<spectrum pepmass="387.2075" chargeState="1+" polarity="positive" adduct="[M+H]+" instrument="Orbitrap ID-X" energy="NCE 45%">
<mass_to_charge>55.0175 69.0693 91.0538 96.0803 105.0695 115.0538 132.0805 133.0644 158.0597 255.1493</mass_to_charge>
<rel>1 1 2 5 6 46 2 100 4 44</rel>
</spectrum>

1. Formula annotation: C25H26N2O2
2. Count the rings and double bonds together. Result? 14
3. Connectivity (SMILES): CCC(CC)(C1=NC2c3ccccc3CC2O1)C1=NC2c3ccccc3CC2O1
